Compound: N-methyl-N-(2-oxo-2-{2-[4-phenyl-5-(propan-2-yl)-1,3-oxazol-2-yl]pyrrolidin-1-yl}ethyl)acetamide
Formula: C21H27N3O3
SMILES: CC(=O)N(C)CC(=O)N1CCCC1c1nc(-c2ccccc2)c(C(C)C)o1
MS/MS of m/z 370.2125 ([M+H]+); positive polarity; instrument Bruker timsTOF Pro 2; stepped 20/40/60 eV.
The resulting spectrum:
• 70.066/5 C4H8N+
• 86.061/27 C4H8NO+
• 104.050/2 C7H6N+
• 114.056/86 C5H8NO2+
• 128.063/6
• 143.086/6
• 160.113/8 C11H14N+
• 188.108/45 C12H14NO+
• 240.139/29 C16H18NO+
• 257.166/100 C16H21N2O+
• 328.203/5 C19H26N3O2+
• 370.213/46 C21H28N3O3+
CCS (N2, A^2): 186.4
